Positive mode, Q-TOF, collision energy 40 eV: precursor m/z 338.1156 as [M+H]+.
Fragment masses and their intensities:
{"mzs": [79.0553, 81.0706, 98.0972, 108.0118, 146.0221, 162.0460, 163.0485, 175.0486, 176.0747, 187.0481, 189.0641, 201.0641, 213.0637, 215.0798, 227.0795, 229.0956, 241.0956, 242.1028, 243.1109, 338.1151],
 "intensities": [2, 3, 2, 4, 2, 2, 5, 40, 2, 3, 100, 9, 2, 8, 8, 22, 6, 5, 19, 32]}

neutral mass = 337.1072
fragments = 243.1109 C12H14F3N2+; 229.0956 C11H12F3N2+; 201.0641 C9H8F3N2+; 189.0641 C8H8F3N2+; 175.0486 C7H6F3N2+
formula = C13H18F3N3O2S
rdbe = 5
groups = aniline nitrogen, sulfonamide, pyridine, piperidine, trifluoromethyl
smiles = CS(=O)(=O)NCC1CCCN(c2cc(C(F)(F)F)ccn2)C1
name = N-({1-[4-(trifluoromethyl)pyridin-2-yl]piperidin-3-yl}methyl)methanesulfonamide
